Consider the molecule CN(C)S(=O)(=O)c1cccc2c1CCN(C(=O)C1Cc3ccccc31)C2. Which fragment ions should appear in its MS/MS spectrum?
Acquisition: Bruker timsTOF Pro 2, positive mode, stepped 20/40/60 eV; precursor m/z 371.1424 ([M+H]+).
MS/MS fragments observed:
77.0390: 5 (C6H5+), 79.0546: 5 (C6H7+), 103.0547: 14 (C8H7+), 105.0703: 66 (C8H9+), 115.0545: 11 (C9H7+), 117.0706: 10 (C9H9+)
129.0578: 8 (C9H7N+), 130.0657: 31 (C9H8N+), 133.0654: 20 (C9H9O+), 146.0606: 14 (C9H8NO+), 194.0277: 15 (C9H8NO2S+), 205.0995: 7
219.1069: 7, 234.1284: 12 (C17H16N+), 235.1361: 14, 239.0858: 69, 262.1232: 33 (C18H16NO+), 267.0806: 9
343.1488: 34 (C19H23N2O2S+), 371.1436: 100 (C20H23N2O3S+)
CCS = 189.0
